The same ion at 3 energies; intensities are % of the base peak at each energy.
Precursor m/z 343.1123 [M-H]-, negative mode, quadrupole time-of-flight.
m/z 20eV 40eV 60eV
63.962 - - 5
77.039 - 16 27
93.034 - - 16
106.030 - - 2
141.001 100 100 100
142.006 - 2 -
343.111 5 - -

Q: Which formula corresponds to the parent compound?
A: C18H20N2O3S
Q: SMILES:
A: O=C(Nc1ccccc1CS(=O)(=O)c1ccccc1)C1CCNC1
Q: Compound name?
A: N-{2-[(benzenesulfonyl)methyl]phenyl}pyrrolidine-3-carboxamide
